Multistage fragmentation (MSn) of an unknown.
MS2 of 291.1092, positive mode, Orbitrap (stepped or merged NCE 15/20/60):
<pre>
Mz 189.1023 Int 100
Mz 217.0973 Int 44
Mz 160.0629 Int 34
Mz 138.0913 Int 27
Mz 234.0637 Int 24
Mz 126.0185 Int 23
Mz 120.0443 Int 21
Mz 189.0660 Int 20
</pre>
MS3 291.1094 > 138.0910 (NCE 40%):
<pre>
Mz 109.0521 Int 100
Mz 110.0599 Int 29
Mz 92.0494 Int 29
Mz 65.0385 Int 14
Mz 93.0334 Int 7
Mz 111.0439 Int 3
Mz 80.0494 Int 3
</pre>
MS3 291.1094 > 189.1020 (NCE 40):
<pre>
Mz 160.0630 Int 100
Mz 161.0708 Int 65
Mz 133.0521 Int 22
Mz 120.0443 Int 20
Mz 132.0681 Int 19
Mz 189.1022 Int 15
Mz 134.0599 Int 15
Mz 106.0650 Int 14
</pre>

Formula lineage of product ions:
C13H15N4O4+ -(C5H3N3O3)-> C8H12NO+
Question: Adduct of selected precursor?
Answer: [M+H]+
Question: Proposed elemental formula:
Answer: C13H14N4O4
Question: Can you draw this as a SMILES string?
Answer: CCOc1ccccc1NC(=O)c1cn(CC(=O)O)nn1
